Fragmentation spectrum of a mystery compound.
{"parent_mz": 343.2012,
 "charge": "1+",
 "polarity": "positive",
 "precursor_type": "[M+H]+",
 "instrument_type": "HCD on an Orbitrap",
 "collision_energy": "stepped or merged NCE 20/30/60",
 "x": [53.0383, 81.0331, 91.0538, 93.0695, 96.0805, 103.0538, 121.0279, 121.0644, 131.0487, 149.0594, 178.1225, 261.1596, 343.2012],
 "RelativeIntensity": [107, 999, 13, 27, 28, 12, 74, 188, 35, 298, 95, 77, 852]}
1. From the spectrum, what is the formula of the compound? C20H26N2O3
2. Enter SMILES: CCOc1ccccc1C(=O)NCC1CCN(Cc2ccco2)CC1
